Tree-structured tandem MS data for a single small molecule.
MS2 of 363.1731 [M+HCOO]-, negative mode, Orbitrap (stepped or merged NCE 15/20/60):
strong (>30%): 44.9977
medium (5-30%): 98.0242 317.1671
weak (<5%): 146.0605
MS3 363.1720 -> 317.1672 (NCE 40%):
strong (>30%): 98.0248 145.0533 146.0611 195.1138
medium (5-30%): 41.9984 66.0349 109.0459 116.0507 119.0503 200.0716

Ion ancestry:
C19H24FN2O4- -(CH2O2)-> C18H22FN2O2-
1. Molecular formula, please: C18H23FN2O2
2. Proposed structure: O=C1CC(C(=O)NCc2c(C)cccc2F)CN1C1CCCC1
